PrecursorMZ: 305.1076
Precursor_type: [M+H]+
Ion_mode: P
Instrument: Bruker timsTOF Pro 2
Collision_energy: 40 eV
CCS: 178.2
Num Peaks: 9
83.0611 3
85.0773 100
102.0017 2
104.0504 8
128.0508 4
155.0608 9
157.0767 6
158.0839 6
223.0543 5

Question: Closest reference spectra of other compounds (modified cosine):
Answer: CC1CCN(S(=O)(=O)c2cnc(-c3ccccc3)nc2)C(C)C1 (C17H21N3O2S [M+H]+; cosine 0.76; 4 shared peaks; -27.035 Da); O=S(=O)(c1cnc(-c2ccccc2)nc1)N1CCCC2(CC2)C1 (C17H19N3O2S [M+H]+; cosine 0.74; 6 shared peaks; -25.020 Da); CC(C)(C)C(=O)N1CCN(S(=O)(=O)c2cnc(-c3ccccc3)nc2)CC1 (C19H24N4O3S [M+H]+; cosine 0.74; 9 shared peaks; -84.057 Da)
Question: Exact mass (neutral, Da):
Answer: 304.0994
Question: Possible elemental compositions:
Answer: C14H16N4O2S (+3.0 ppm), C7H16F3N6O2P (-7.0 ppm), C11H20N4O2S2 (-8.0 ppm); 50 CHNOPSFCl formulas within 10 ppm
Question: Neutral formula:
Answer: C14H16N4O2S
Question: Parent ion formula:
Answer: C14H17N4O2S+
Question: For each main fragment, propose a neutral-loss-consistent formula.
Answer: 157.0767 C10H9N2+, 155.0608 C10H7N2+, 85.0773 C4H9N2+
Question: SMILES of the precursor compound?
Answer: O=S(=O)(c1cnc(-c2ccccc2)nc1)N1CCNCC1
